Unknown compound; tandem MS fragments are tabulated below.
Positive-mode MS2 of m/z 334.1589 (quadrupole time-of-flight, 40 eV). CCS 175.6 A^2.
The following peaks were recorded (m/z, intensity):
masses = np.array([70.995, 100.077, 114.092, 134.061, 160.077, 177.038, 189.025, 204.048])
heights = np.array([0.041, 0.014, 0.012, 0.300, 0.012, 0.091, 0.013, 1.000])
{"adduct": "[M+H]+", "fragments": "204.048 C11H10NOS+", "formula": "C17H23N3O2S", "rdbe": "8", "name": "{[2-(4-methoxyphenyl)-1,3-thiazol-4-yl]methyl}[(4-methylmorpholin-2-yl)methyl]amine", "smiles": "COc1ccc(-c2nc(CNCC3CN(C)CCO3)cs2)cc1"}
